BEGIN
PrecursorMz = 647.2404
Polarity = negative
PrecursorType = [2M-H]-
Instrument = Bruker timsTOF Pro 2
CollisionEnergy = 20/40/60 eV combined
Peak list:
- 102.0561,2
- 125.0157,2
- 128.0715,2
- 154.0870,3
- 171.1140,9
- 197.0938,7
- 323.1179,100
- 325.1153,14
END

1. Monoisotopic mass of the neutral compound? 324.1241
2. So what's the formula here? C16H21ClN2O3
3. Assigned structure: CCN(CC(=O)O)C1CC(NC(=O)Cc2ccccc2Cl)C1
